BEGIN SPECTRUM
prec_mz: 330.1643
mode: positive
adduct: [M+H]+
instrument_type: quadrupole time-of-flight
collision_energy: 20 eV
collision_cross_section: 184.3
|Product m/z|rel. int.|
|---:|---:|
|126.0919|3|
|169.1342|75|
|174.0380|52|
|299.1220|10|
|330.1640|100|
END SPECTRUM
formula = C18H23N3OS
groups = amide; tertiary amine; benzene ring; piperidine; thiazole
smiles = CNC(=O)CC1CCN(Cc2ncc(-c3ccccc3)s2)CC1
